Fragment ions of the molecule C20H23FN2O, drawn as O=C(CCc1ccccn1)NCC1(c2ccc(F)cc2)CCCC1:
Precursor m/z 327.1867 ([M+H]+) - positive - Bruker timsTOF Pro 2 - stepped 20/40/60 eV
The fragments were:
78.0340:0.07
106.0654:0.47
109.0450:0.06
134.0606:1.00
327.1876:0.10
CCS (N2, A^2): 176.2
